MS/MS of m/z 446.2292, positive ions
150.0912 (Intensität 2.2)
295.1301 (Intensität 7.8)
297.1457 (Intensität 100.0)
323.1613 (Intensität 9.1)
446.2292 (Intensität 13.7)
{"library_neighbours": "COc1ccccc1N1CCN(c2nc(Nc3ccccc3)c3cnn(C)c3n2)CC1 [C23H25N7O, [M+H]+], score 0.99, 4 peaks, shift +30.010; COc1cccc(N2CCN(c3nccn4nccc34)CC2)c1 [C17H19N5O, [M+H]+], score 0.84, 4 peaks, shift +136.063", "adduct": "[M+H]+", "neutral_mass": "445.2226", "candidate_formulas": "C14H33F2N9OS2 (+0.4 ppm), C19H27F4N7O (+1.4 ppm), C24H27N7O2 (-1.6 ppm), C17H32FN9S2 (+2.9 ppm); 63 CHNOPSFCl formulas within 5 ppm", "formula": "C24H27N7O2", "fragments": "323.1613 C17H19N6O+, 297.1457 C15H17N6O+, 295.1301 C15H15N6O+", "smiles": "COc1cccc(Nc2nc(N3CCN(c4ccccc4OC)CC3)nc3c2cnn3C)c1", "instrument": "Orbitrap ID-X", "collision_energy": "NCE 30"}
